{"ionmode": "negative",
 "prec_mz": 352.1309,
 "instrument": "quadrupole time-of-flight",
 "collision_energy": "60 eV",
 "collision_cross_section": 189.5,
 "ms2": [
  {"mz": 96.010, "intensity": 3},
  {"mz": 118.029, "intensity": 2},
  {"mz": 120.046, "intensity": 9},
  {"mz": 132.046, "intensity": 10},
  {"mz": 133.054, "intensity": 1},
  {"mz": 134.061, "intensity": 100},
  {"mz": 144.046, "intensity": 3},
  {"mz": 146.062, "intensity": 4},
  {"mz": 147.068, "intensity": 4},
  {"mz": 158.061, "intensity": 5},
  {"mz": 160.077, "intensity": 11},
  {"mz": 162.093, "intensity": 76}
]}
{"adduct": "[M-H]-", "formula": "C19H19N3O4", "smiles": "o1nc(-c2ccco2)nc1CCC(=O)N1CCC(C)c2cccc(O)c21"}
